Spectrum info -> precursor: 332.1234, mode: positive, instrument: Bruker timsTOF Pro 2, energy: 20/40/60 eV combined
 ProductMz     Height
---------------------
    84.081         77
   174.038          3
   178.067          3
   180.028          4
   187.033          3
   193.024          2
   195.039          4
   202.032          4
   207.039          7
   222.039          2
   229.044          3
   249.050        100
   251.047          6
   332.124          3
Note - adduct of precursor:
[M+H]+
Assigned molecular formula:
C17H18FN3OS
Going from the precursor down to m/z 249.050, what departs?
C5H9N
Functional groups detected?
lactam, secondary amine, benzene ring, piperidine, thiazole, aryl fluoride
Title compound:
7-fluoro-6-[2-(piperidin-2-yl)-1,3-thiazol-4-yl]-1,2,3,4-tetrahydroquinolin-2-one
Resolved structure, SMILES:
O=C1CCc2cc(-c3csc(C4CCCCN4)n3)c(F)cc2N1
